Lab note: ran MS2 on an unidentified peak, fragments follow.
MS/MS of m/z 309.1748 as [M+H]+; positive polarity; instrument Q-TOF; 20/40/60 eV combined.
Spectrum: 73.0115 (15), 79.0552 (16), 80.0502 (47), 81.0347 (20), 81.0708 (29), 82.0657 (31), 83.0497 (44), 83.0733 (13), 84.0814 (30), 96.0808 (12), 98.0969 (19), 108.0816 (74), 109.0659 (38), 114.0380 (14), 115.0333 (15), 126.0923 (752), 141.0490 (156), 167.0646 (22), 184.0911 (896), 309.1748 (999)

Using [M+H]+, the arithmetic 309.1748 - 1.0073 gives 308.1675 Da for M.
A 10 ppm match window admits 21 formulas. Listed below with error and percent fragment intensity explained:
C15H24N4OS +1.4 ppm, 100%
C12H22F2N4O3 +5.0 ppm, 99%
C17H25ClN2O +6.4 ppm, 99%
C8H21FN10S +6.4 ppm, 100%
Explained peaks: C15H24N4OS ties C8H21FN10S. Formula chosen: C15H24N4OS (+1.4 ppm, RDBE 6).
The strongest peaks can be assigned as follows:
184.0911 C8H14N3S+, loss of C7H11NO
141.0490 C6H9N2S+, loss of C9H16N2O
126.0923 C7H12NO+, loss of C8H13N3S
109.0659 C7H9O+, loss of C8H16N4S
108.0816 C7H10N+, loss of C8H15N3OS
83.0497 C5H7O+, loss of C10H18N4S
80.0502 C5H6N+, loss of C10H19N3OS
These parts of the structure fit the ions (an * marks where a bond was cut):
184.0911 *N1CCN(c2ncc(C)s2)CC1
126.0923 *C(=O)CC1CCCNC1
Identified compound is 1-[4-(5-methyl-1,3-thiazol-2-yl)piperazin-1-yl]-2-(piperidin-3-yl)ethan-1-one; C15H24N4OS; Cc1cnc(N2CCN(C(=O)CC3CCCNC3)CC2)s1
